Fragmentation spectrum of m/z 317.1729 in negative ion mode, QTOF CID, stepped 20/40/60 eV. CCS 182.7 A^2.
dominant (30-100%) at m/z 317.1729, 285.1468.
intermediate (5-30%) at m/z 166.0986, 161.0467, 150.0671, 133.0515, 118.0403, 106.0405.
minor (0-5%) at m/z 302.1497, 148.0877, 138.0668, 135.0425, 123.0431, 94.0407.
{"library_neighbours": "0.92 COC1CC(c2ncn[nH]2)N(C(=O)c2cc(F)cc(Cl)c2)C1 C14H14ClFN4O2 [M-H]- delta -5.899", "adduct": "[M-H]-", "candidate_formulas": "C15H22N6O2 (-0.8 ppm), C20H24F2O (+2.1 ppm), C23H23F (+5.6 ppm), C16H31O2PS (+6.1 ppm); 23 CHNOPSFCl formulas within 10 ppm", "formula": "C15H22N6O2", "fragments": "285.1468 C14H17N6O-; 166.0986 C8H12N3O-; 161.0467 C7H5N4O-; 150.0671 C7H8N3O-; 148.0877 C8H10N3-; 133.0515 C6H5N4-; 118.0403 C6H4N3-; 106.0405 C5H4N3-", "smiles": "COC1CC(c2ncn[nH]2)N(C(=O)c2cc(C(C)C)nn2C)C1"}
